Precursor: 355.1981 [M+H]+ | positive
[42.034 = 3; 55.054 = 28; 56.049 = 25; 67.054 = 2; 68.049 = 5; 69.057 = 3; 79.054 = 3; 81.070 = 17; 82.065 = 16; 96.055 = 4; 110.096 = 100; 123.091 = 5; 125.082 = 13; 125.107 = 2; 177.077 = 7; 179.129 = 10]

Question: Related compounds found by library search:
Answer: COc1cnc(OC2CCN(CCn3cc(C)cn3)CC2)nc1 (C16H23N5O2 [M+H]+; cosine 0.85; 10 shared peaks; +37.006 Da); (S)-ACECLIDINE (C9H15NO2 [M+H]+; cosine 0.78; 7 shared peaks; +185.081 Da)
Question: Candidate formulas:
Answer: C16H32ClFN2OS (+0.1 ppm), C18H36Cl2S (-1.8 ppm), C17H22N8O (-2.4 ppm); 22 CHNOPSFCl formulas within 5 ppm
Question: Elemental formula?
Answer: C17H22N8O
Question: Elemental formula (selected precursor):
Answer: C17H23N8O+
Question: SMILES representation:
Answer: Cn1cc(-c2cnc(OC3CCN(CCn4nccn4)CC3)nc2)cn1
Question: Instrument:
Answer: Orbitrap ID-X
Question: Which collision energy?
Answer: NCE 60%
